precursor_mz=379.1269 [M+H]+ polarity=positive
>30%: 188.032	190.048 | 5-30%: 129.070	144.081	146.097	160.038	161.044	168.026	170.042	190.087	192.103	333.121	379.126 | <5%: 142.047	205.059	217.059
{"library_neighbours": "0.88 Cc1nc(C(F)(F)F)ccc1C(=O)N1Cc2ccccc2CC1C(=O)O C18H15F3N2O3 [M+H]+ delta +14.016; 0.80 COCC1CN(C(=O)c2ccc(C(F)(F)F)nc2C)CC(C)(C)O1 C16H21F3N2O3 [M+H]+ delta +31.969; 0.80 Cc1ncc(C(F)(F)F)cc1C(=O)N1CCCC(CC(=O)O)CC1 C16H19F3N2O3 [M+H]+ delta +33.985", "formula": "C19H17F3N2O3", "smiles": "Cc1nc(C(F)(F)F)ccc1C(=O)N1C(C(=O)O)CCC1c1ccccc1", "name": "(5S)-1-[2-methyl-6-(trifluoromethyl)pyridine-3-carbonyl]-5-phenylpyrrolidine-2-carboxylic acid", "instrument": "Bruker timsTOF Pro 2", "collision_energy": "40 eV", "ccs": "178.3"}
